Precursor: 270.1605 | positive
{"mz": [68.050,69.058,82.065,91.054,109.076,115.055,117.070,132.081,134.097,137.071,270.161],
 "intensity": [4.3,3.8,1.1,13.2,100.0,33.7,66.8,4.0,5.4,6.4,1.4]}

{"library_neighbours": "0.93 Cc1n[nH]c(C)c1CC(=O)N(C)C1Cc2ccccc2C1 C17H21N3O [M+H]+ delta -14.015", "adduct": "[M+H]+", "neutral_mass": "269.1528", "formula": "C16H19N3O", "fragments": "137.071 C7H9N2O+, 134.097 C9H12N+, 132.081 C9H10N+, 117.070 C9H9+, 115.055 C9H7+, 109.076 C6H9N2+, 91.054 C7H7+, 68.050 C4H6N+", "smiles": "Cc1n[nH]c(C)c1CC(=O)N1Cc2ccccc2C1C", "name": "2-(3,5-dimethyl-1H-pyrazol-4-yl)-1-(1-methyl-2,3-dihydro-1H-isoindol-2-yl)ethan-1-one", "instrument": "Bruker timsTOF Pro 2", "collision_energy": "40 eV", "ccs": "172.2"}
